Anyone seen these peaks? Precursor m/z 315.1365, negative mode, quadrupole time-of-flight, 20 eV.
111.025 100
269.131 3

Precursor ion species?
[M+HCOO]-
Possible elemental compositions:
C13H19FN2O3 (+1.2 ppm), C11H21F3N2S (+2.0 ppm), C9H18N8S (+2.9 ppm), C8H20ClFN6O (+4.4 ppm); 20 CHNOPSFCl formulas within 10 ppm
Formula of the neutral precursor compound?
C13H19FN2O3
Determine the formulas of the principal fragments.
269.131 C13H18FN2O3-; 111.025 C6H4FO-
Structure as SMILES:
CC(O)CNC(=O)NC(C)COc1ccc(F)cc1
